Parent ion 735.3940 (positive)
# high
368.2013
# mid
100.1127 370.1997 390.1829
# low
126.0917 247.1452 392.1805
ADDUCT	[2M+H]+
FORMULA	C18H29N3O3S
SMILES	CCN(CC)S(=O)(=O)c1ccc(CNC(=O)N2CCC(C)CC2)cc1
NAME	N-{[4-(diethylsulfamoyl)phenyl]methyl}-4-methylpiperidine-1-carboxamide
INSTRUMENT	Bruker timsTOF Pro 2
COLLISION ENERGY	40 eV
CCS	269.3
